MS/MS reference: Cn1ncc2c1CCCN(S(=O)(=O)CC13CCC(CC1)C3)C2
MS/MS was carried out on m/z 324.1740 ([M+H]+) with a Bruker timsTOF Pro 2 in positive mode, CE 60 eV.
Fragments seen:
mz 150.1035 intens 100, mz 136.0880 intens 70, mz 133.0767 intens 30, mz 123.0926 intens 71, mz 122.0743 intens 63, mz 121.0768 intens 49, mz 109.0769 intens 39, mz 95.0629 intens 30
CCS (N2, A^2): 179.9
